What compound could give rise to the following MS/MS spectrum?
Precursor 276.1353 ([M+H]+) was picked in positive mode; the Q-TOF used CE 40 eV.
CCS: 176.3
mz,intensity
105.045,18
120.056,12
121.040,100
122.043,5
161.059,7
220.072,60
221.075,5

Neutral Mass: 275.1270
Precursor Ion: C14H18N3O3+
Fragments: 220.072 C10H10N3O3+; 120.056 C6H6N3+
Neutral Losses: C4H8 (butene) to 220.072
Formula: C14H17N3O3
Rdbe: 8
Groups: ester; pyridine
Smiles: CC(C)(C)OC(=O)CCc1nc(-c2cccnc2)no1
